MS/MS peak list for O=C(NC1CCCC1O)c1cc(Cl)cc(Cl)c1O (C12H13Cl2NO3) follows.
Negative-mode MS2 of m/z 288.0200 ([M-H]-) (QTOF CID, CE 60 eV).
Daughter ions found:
	89.003;100 <C6HO->
	124.981;96 <C6H2ClO->
	160.957;16 <C6H3Cl2O->
	185.952;4 <C7H2Cl2NO->
